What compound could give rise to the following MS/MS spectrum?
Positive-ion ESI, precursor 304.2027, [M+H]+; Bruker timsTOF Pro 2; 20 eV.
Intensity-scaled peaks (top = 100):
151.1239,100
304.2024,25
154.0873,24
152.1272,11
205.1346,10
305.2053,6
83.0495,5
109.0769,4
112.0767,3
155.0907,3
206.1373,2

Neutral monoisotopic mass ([M+H]+): 304.2027 - 1.0073 = 303.1954 Da
10 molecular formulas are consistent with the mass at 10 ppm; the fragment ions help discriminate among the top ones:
C14H26FN3O3 -1.3 ppm, 81%
C17H25N3O2 +2.5 ppm, 87%
C12H26ClN7 +5.3 ppm, 82%
C10H22FN9O +7.5 ppm, 79%
C14H29N3O2S -8.7 ppm, 83%
Fragment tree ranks C17H25N3O2 first (+2.5 ppm, RDBE 7).
Going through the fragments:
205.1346 C12H17N2O+, loss of C5H9NO
154.0873 C8H12NO2+, loss of C9H14N2
151.1239 C9H15N2+, loss of C8H11NO2
112.0767 C6H10NO+, loss of C11H16N2O
109.0769 C6H9N2+, loss of C11H17NO2
83.0495 C5H7O+, loss of C12H19N3O
Pieces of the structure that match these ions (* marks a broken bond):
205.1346 *CCC(=O)N(Cc1ccccn1)C(C)C
154.0873 *C(=O)CCNC(=O)C1CC1C
151.1239 *N(Cc1ccccn1)C(C)C
112.0767 *CNC(=O)C1CC1C
Thus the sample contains 3-[(2-methylcyclopropyl)formamido]-N-(propan-2-yl)-N-[(pyridin-2-yl)methyl]propanamide (C17H25N3O2), drawn as CC1CC1C(=O)NCCC(=O)N(Cc1ccccn1)C(C)C.
